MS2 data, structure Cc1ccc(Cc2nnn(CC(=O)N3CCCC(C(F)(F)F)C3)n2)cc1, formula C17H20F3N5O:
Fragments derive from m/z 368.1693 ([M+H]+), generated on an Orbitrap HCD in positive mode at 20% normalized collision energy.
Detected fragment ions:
105.070 8 C8H9+
130.065 100
152.068 13 C6H9F3N+
154.084 4 C6H11F3N+
159.092 3
166.084 2 C7H11F3N+
180.063 9 C7H9F3NO+
194.079 27 C8H11F3NO+
209.090 23
211.105 11
313.152 8
340.163 14
368.168 26 C17H21F3N5O+
